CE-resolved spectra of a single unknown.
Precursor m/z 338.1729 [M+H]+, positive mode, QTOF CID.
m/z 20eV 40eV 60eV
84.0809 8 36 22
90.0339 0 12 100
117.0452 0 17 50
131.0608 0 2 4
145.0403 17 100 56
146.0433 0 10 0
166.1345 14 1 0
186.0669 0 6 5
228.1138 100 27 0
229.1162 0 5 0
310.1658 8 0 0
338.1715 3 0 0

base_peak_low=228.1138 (C13H14N3O+); base_peak_high=90.0339 (C6H4N+)
Formula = C17H19N7O
Name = 1-(2-{2-[(4-methyl-1H-pyrazol-1-yl)methyl]pyrrolidine-1-carbonyl}phenyl)-1H-1,2,3,4-tetrazole
Smiles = Cc1cnn(CC2CCCN2C(=O)c2ccccc2-n2cnnn2)c1
